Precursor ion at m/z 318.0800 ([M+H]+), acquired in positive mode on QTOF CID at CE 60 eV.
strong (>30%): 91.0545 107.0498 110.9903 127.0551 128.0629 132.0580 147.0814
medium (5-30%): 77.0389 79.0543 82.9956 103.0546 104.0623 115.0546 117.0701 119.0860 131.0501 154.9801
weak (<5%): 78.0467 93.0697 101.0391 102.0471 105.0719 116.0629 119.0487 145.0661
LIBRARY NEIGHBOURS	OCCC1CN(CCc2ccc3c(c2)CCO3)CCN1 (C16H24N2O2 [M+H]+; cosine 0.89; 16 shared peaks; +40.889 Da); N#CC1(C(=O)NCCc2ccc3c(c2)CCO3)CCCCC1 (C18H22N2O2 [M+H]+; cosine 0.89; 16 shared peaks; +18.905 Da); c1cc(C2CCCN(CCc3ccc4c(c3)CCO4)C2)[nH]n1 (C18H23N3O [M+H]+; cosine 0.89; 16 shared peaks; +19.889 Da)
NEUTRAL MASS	317.0722
CANDIDATE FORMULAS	C16H15NO4S (+1.7 ppm), C13H14ClF2N3O2 (-4.8 ppm), C12H15NO9 (-6.2 ppm), C11H13F2N5O2S (-9.7 ppm); 57 CHNOPSFCl formulas within 10 ppm
FORMULA	C16H15NO4S
GROUPS	carboxylic acid, amide, benzene ring, thiophene
NAME	5-{[2-(2,3-dihydro-1-benzofuran-5-yl)ethyl]carbamoyl}thiophene-2-carboxylic acid
SMILES	O=C(O)c1ccc(C(=O)NCCc2ccc3c(c2)CCO3)s1
